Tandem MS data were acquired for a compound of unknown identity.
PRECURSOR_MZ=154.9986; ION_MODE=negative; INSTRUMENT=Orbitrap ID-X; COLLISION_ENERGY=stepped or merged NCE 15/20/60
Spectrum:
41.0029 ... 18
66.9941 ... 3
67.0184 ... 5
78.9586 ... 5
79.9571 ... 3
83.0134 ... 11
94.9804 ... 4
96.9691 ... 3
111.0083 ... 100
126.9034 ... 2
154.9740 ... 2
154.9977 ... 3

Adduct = [M-H]-
Fragments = 111.0083 C5H3O3-; 83.0134 C4H3O2-; 67.0184 C4H3O-
Formula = C6H4O5
Groups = carboxylic acid, furan
Name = 2,5-Furandicarboxylic acid
Smiles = O=C(O)c1ccc(C(=O)O)o1
